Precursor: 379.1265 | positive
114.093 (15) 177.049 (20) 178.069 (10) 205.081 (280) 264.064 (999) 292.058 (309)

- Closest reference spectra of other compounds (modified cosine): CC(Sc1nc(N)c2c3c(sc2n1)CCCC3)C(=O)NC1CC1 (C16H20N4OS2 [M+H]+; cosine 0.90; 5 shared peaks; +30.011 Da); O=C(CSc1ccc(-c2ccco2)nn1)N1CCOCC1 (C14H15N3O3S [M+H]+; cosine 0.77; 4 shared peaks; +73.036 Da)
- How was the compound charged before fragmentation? [M+H]+
- Formulas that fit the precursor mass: C17H22N4O2S2 (+2.1 ppm), C13H18F3N6O2P (+3.0 ppm), C14H26ClF3N2S2 (+3.8 ppm), C12H22F4N4OS2 (+5.6 ppm); 138 CHNOPSFCl formulas within 10 ppm
- Best-fit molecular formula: C17H22N4O2S2
- Calc. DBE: 9
- Substructures: amide; thioether; morpholine; thiophene; pyrimidine
- Give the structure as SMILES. c12sc3nc(SC(C)C(=O)N4CCOCC4)nc(N)c3c1CCCC2
- Instrument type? Bruker timsTOF Pro 2
- Which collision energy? 40 eV
- Collision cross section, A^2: 190.6
